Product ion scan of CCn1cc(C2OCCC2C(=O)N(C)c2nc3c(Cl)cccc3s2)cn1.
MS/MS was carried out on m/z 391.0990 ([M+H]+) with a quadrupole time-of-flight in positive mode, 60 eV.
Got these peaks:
big peaks (above 30% of base peak)	81.045 [C4H5N2+] 109.077 [C6H9N2+] 183.986 [C10H2NOS+] 199.009 [C8H8ClN2S+]
mid-size peaks (5-30%)	95.025 [C4H3N2O+] 119.061 [C7H7N2+] 136.022 [C7H6NS+] 157.983
CCS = 189.5
